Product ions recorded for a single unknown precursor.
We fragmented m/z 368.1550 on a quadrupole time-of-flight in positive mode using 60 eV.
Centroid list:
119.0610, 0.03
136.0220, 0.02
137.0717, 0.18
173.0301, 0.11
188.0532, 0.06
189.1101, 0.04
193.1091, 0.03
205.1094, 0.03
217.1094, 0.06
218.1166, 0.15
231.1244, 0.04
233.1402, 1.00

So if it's [M+H]+, the molecule itself is 368.1550 - 1.0073 = 367.1477 Da.
Filtering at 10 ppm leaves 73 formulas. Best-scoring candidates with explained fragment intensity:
C16H22FN5O2S -0.3 ppm, 100%
C19H21N5OS +2.8 ppm, 98%
C15H21N5O6 -4.0 ppm, 100%
C16H19F2N5O3 +5.8 ppm, 100%
Same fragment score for C19H21N5OS and C15H21N5O6; reported formula C19H21N5OS (error +2.8 ppm, RDBE 12).
Major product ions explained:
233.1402 C12H17N4O+, loss of C7H5NS
231.1244 C12H15N4O+, loss of C7H7NS
218.1166 C11H14N4O+, loss of C8H8NS
217.1094 C11H13N4O+, loss of C8H9NS
205.1094 C10H13N4O+, loss of C9H9NS
188.0532 C11H10NS+, loss of C8H12N4O
173.0301 C10H7NS+, loss of C9H15N4O
Correct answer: c1ccc2sc(C3CCCN3c3cc(N4CCOCC4)ncn3)nc2c1 with formula C19H21N5OS
